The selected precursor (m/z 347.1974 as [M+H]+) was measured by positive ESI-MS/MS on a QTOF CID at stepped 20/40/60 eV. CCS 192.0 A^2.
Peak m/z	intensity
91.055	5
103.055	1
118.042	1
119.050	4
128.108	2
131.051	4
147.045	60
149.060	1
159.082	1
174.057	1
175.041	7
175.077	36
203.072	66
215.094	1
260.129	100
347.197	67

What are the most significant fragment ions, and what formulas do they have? 260.129 C15H18NO3+; 203.072 C12H11O3+; 175.077 C11H11O2+; 175.041 C10H7O3+; 147.045 C9H7O2+. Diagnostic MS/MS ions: 91.055 = benzyl/tropylium. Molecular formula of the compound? C19H26N2O4. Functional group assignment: amide; tertiary amine; benzene ring; morpholine. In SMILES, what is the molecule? CCOc1ccc2c(c1)C=C(C(=O)NCC(C)N1CCOCC1)CO2.
